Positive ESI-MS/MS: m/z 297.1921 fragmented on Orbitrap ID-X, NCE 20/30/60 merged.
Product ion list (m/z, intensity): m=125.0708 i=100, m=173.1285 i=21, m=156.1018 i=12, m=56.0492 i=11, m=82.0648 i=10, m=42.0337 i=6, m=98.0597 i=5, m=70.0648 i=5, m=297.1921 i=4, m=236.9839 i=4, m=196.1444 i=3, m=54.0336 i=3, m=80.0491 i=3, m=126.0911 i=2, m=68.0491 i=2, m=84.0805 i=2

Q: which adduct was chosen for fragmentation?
[M+H]+
Assigned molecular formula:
C14H24N4O3
What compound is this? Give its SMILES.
CON1CCC(CC(=O)NC(C)c2nn(C)cc2O)CC1
